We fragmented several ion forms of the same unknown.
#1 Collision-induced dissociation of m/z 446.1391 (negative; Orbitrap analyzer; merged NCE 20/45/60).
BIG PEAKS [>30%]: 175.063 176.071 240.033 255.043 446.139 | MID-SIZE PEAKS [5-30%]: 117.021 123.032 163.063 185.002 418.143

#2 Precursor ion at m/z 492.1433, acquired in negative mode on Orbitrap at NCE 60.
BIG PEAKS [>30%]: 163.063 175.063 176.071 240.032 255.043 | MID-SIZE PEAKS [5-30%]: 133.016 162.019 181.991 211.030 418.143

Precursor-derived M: 447.1464 from 446.1391 as [M-H]-; 447.1451 from 492.1433 as [M+HCOO]-.
Formula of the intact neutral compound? C21H25N3O6S
Top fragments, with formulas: from the [M-H]- precursor, 255.043 C10H11N2O4S-, 240.033 C10H10NO4S-, 176.071 C10H10NO2-, 175.063 C10H9NO2-, 163.063 C9H9NO2-
Connectivity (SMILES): CCC1Oc2ccc(S(=O)(=O)N3CCC(C(=O)NCc4ccco4)CC3)cc2NC1=O
Proposed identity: 1-[(2-ETHYL-3-OXO-3,4-DIHYDRO-2H-1,4-BENZOXAZIN-6-YL)SULFONYL]-N-[(FURAN-2-YL)METHYL]PIPERIDINE-4-CARBOXAMIDE
